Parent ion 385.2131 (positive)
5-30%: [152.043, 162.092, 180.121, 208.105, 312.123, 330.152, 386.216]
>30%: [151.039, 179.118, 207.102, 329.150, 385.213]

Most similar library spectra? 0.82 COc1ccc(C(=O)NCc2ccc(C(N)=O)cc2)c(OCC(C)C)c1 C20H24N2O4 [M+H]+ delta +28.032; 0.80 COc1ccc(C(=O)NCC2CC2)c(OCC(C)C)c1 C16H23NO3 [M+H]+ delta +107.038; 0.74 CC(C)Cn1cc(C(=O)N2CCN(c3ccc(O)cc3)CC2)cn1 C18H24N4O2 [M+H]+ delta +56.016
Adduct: [M+H]+
MONOISOTOPIC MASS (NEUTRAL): 384.2049
Which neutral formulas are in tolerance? C22H28N2O4 (+2.4 ppm), C17H29ClN6O2 (+4.6 ppm), C17H26F2N6O2 (-7.0 ppm), C20H28N6S (-9.9 ppm); 65 CHNOPSFCl formulas within 10 ppm
Give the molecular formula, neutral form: C22H28N2O4
Can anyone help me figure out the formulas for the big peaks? 329.150 C18H21N2O4+, 207.102 C12H15O3+, 179.118 C10H15N2O+, 162.092 C10H12NO+, 151.039 C8H7O3+
Losses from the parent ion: C4H8 (butene) to 329.150
Any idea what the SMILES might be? COc1ccc(C(=O)NCc2ccc(C(=O)N(C)C)cc2)c(OCC(C)C)c1
Which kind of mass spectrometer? Bruker timsTOF Pro 2
CE: 20 eV
Collision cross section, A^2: 206.4
